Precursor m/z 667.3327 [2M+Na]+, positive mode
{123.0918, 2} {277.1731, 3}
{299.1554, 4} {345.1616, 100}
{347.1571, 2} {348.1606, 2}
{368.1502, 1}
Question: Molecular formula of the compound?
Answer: C17H26N2O2S
Question: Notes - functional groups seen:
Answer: carboxylic acid; tertiary amine; pyrrolidine; thiazole
Question: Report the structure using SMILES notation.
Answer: CC(C)(C)c1nc(CN2C(C(=O)O)CC3CCCCC32)cs1
Question: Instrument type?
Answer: Bruker timsTOF Pro 2
Question: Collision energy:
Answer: 60 eV
Question: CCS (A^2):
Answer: 254.7
